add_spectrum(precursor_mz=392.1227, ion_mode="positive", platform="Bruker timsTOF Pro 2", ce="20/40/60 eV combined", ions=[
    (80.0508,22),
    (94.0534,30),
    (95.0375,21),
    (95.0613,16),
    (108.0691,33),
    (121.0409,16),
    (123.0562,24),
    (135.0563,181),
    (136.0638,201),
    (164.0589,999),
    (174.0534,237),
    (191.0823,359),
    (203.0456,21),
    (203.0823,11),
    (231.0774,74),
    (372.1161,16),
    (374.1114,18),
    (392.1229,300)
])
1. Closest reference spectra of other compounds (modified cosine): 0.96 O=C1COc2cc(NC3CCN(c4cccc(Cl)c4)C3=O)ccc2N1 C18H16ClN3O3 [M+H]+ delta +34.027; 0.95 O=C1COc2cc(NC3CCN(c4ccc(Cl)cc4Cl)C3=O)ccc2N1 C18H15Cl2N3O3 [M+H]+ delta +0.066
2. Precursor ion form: [M+H]+
3. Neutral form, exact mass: 391.1144
4. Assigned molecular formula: C19H16F3N3O3
5. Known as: 7-({2-oxo-1-[4-(trifluoromethyl)phenyl]pyrrolidin-3-yl}amino)-3,4-dihydro-2H-1,4-benzoxazin-3-one
6. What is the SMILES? O=C1COc2cc(NC3CCN(c4ccc(C(F)(F)F)cc4)C3=O)ccc2N1
